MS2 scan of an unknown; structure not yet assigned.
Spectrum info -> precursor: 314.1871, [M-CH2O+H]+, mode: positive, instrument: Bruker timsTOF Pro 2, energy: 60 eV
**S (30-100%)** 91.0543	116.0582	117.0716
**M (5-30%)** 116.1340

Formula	C19H25N3O3
Smiles	COCCn1ccc(C(=O)N2CC(C)CC2c2ccc(OC)cc2)n1
Name	1-(2-methoxyethyl)-3-[2-(4-methoxyphenyl)-4-methylpyrrolidine-1-carbonyl]-1H-pyrazole
